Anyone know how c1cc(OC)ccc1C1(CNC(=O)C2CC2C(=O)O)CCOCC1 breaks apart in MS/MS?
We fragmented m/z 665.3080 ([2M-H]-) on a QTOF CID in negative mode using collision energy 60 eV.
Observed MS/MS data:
strong (>30%): 176.084 288.160 332.150
medium (5-30%): 161.097 191.108 314.139
